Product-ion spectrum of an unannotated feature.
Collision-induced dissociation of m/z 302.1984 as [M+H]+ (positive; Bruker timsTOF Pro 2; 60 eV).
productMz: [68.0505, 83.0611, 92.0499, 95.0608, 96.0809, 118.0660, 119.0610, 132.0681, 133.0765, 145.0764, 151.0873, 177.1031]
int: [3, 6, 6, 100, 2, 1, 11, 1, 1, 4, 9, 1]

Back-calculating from [M+H]+, 302.1984 - 1.0073 yields a neutral mass of 301.1911 Da.
Candidates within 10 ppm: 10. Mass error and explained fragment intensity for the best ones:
C13H24FN5O2 -0.9 ppm, 97%
C14H28N3O2P -2.6 ppm, 88%
C16H23N5O +2.9 ppm, 100%
Result: C16H23N5O explains the most MS/MS signal at +2.9 ppm, RDBE 8.
Going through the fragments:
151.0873 C8H11N2O+, loss of C8H13N3
145.0764 C9H9N2+, loss of C7H15N3O
119.0610 C7H7N2+, loss of C9H17N3O
95.0608 C5H7N2+, loss of C11H17N3O
83.0611 C4H7N2+, loss of C12H17N3O
Fragments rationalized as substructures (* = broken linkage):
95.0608 *Cc1cncn1C
83.0611 *c1cncn1C
We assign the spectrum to 2-(methoxymethyl)-4-{1-[(1-methyl-1H-imidazol-5-yl)methyl]piperidin-3-yl}pyrimidine, formula C16H23N5O, SMILES COCc1nccc(C2CCCN(Cc3cncn3C)C2)n1.
